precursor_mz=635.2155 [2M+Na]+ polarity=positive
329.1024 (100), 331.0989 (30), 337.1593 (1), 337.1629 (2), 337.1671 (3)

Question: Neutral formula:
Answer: C16H19ClN2O2
Question: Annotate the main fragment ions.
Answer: 329.1024 C16H19ClN2NaO2+
Question: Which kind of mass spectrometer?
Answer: Bruker timsTOF Pro 2
Question: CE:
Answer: 20 eV
Question: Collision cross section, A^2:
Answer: 255.9
